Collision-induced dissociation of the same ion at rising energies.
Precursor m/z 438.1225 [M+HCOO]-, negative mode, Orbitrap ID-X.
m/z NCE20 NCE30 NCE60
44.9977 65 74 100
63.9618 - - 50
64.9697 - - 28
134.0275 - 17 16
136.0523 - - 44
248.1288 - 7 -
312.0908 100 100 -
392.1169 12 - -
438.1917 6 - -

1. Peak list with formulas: 392.1169 C19H22NO6S-; 312.0908 C14H18NO5S-; 136.0523 C8H8O2-; 134.0275 C4H8NO2S-; 64.9697 HO2S-; 63.9618 O2S-
2. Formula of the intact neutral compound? C19H23NO6S
3. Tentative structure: COc1ccc(CC(=O)N2CCC(S(=O)(=O)Cc3ccco3)C2)cc1OC
